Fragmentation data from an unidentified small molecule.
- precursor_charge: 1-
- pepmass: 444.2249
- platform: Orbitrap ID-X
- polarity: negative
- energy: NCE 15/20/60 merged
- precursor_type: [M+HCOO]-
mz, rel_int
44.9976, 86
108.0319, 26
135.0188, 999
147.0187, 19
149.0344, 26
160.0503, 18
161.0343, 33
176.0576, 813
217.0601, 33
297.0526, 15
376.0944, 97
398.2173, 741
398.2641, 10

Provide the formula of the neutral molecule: C21H29N5O3
Best-matching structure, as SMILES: Cc1nn(C)c(C)c1CCCN(C)C(=O)COc1ccc(NC(=O)C2CC2)cn1
Proposed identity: N-[6-({METHYL[3-(1,3,5-TRIMETHYL-1H-PYRAZOL-4-YL)PROPYL]CARBAMOYL}METHOXY)PYRIDIN-3-YL]CYCLOPROPANECARBOXAMIDE
